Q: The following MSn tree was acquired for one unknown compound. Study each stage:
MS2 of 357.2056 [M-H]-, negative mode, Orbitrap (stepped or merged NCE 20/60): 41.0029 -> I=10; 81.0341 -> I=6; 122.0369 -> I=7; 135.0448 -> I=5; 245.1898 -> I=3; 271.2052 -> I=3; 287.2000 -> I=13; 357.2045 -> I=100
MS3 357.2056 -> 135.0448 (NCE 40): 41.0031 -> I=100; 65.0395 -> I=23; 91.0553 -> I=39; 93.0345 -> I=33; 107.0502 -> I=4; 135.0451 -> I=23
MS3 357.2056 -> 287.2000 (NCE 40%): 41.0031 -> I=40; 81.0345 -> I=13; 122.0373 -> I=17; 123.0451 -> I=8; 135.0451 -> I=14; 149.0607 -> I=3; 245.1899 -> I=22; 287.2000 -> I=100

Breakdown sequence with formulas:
C22H29O4- -(C14H22O2)-> C8H7O2-
1. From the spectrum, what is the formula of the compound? C22H30O4
2. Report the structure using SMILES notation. Oc1cc(O)cc(CCCCCCCCCCc2cc(O)cc(O)c2)c1
